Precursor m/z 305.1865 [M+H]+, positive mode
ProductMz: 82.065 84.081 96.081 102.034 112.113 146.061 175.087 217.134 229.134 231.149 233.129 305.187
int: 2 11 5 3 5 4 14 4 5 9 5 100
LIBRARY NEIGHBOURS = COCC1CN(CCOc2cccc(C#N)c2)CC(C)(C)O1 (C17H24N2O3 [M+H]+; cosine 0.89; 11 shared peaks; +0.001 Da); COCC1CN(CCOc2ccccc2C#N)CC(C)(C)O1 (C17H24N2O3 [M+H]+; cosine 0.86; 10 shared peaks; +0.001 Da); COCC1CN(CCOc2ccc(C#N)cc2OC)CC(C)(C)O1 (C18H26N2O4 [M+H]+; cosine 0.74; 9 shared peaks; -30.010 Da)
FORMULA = C17H24N2O3
FRAGMENTS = 233.129 C13H17N2O2+, 231.149 C14H19N2O+, 229.134 C14H17N2O+, 175.087 C10H11N2O+, 146.061 C9H8NO+, 112.113 C7H14N+, 96.081 C6H10N+, 84.081 C5H10N+
RDBE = 7
GROUPS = methoxy, tertiary amine, nitrile, benzene ring, morpholine
SMILES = COCC1CN(CCOc2ccc(C#N)cc2)CC(C)(C)O1
INSTRUMENT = Bruker timsTOF Pro 2
COLLISION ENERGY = stepped 20/40/60 eV
CCS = 181.6
